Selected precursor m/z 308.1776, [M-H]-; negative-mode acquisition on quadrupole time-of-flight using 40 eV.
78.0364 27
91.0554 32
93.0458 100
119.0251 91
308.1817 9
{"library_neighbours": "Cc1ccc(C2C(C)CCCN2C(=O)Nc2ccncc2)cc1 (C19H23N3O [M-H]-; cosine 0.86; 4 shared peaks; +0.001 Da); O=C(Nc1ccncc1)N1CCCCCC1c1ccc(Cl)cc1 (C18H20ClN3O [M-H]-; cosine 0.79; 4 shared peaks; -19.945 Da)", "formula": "C19H23N3O", "fragments": "119.0251 C6H3N2O-, 93.0458 C5H5N2-, 91.0554 C7H7-, 78.0364 C5H4N-", "groups": "urea; benzene ring; pyridine", "smiles": "Cc1cccc(C2CCCCCN2C(=O)Nc2ccncc2)c1"}
